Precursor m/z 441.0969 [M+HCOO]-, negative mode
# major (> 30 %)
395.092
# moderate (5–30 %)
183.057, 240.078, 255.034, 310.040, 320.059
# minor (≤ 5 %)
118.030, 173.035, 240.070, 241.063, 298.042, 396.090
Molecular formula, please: C20H17ClN4O3. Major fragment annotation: 395.092 C20H16ClN4O3-; 320.059 C18H11ClN3O-; 310.040 C16H9ClN3O2-; 255.034 C14H8ClN2O-; 240.078 C13H10N3O2-; 183.057 C11H7N2O-; 118.030 C7H4NO-. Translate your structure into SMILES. CNC(=O)C1CN(C(=O)c2ccccc2-c2nc(-c3cccc(Cl)c3)no2)C1. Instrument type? Bruker timsTOF Pro 2. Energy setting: 20 eV. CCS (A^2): 204.8.
